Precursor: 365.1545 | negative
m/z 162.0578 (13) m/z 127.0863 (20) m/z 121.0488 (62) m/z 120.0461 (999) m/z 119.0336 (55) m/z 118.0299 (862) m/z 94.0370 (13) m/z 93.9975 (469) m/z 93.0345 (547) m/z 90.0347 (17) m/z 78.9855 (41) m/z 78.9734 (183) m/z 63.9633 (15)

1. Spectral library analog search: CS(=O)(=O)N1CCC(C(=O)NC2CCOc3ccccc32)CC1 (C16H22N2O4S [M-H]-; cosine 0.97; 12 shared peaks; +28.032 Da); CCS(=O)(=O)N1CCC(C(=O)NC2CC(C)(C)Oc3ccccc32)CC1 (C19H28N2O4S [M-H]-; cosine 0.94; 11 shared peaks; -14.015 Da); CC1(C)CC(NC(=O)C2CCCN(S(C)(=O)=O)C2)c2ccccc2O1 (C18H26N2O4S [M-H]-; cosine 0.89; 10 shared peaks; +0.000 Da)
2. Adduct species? [M-H]-
3. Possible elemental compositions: C18H26N2O4S (+1.2 ppm), C15H27FN2O5S (-1.9 ppm), C23H23FO3 (-3.7 ppm), C8H25ClF2N10S (-6.3 ppm), C10H25ClF2N6O4 (+6.5 ppm); 76 CHNOPSFCl formulas within 10 ppm
4. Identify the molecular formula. C18H26N2O4S
5. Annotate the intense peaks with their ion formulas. 120.0461 C7H6NO-; 118.0299 C7H4NO-; 93.9975 CH4NO2S-; 93.0345 C6H5O-; 78.9855 CH3O2S-; 78.9734 HNO2S-
6. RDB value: 7
7. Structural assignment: CC1(C)CC(NC(=O)C2CCN(S(C)(=O)=O)CC2)c2ccccc2O1
8. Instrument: Bruker timsTOF Pro 2
9. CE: 60 eV
10. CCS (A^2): 188.3
